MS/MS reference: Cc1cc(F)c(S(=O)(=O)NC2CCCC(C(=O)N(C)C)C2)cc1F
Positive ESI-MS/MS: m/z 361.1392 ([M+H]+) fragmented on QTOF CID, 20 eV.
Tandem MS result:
154.125[100] 155.080[11] 209.099[11] 285.049[9]
